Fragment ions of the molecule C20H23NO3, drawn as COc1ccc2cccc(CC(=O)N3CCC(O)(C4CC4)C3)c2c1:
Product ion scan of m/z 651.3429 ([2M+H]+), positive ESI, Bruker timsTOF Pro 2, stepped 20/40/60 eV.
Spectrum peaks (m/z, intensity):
mz,intensity
81.070,2
110.097,75
128.109,2
171.081,25
308.164,41
326.176,100
